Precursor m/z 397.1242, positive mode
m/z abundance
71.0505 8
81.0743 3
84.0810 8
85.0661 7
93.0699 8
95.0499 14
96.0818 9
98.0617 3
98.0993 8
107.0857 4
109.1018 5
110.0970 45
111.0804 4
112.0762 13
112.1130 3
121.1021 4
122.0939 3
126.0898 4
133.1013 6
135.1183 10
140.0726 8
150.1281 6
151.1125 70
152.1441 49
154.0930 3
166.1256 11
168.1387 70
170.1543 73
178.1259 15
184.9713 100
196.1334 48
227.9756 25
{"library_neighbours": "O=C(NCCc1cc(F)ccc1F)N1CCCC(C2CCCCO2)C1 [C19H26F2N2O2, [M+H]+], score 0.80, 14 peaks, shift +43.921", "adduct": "[M+H]+", "formula": "C17H25BrN4O2", "fragments": "184.9713 C6H6BrN2+, 170.1543 C10H20NO+, 168.1387 C10H18NO+, 152.1441 C10H18N+, 151.1125 C10H15O+", "smiles": "CC(NC(=O)N1CCCC(C2CCCCO2)C1)c1ncc(Br)cn1", "name": "N-[1-(5-bromopyrimidin-2-yl)ethyl]-3-(oxan-2-yl)piperidine-1-carboxamide", "instrument": "Bruker timsTOF Pro 2", "collision_energy": "40 eV", "ccs": "273.6"}
